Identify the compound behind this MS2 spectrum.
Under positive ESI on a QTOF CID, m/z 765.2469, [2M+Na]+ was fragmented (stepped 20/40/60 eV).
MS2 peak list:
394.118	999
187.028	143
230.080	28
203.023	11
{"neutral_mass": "371.1281", "formula": "C19H18FN3O4", "name": "N-[4-(3,4-diethoxyphenyl)-1,2,5-oxadiazol-3-yl]-2-fluorobenzamide", "smiles": "CCOc1ccc(-c2nonc2NC(=O)c2ccccc2F)cc1OCC"}
